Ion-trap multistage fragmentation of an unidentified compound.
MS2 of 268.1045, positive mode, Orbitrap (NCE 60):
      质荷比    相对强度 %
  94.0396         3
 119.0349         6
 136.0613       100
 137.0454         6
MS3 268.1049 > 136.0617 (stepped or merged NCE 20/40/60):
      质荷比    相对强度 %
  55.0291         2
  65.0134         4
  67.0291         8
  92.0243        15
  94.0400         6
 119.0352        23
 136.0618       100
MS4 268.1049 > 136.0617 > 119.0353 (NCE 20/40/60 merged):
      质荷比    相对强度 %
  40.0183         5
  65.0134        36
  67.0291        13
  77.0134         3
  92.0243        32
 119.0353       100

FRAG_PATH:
C10H14N5O4+ -(C5H8O4)-> C5H6N5+ -(H3N)-> C5H3N4+
What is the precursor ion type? [M+H]+
Anyone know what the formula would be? C10H13N5O4
Which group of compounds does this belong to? Nucleosides, nucleotides, and analogues / Purine nucleosides
Q: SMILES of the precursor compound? Nc1ncnc2c1ncn2C1OC(CO)C(O)C1O
Which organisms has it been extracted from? Crocus sativus, Ophiocordyceps sinensis, among others
